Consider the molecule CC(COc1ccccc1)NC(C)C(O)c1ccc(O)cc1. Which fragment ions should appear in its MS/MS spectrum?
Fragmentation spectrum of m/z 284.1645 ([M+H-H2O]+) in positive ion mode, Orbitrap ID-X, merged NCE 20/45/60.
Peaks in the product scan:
High [> 30 %]: 107.049 [C7H7O+] 284.164 [C18H22NO2+]
Mid [5–30 %]: 79.054 [C6H7+] 95.049 [C6H7O+] 105.070 [C8H9+] 133.065 [C9H9O+] 135.080 [C9H11O+] 150.091 [C9H12NO+]
